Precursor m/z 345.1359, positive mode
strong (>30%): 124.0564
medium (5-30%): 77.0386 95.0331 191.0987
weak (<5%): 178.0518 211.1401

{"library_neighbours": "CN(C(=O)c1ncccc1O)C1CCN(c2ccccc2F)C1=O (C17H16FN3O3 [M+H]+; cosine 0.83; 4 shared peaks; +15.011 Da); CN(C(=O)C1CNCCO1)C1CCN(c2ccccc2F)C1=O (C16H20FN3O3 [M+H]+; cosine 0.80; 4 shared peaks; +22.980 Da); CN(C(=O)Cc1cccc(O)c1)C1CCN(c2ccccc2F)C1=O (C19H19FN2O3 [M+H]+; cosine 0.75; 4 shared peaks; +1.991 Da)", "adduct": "[M+H]+", "neutral_mass": "344.1285", "formula": "C17H17FN4O3", "fragments": "191.0987 C11H12FN2+, 124.0564 C7H7FN+, 77.0386 C6H5+", "diagnostic_ions": "77.0386 = phenyl", "smiles": "CN(C(=O)c1cc(C(N)=O)c[nH]1)C1CCN(c2ccccc2F)C1=O", "instrument": "Bruker timsTOF Pro 2", "collision_energy": "60 eV", "ccs": "262.3"}
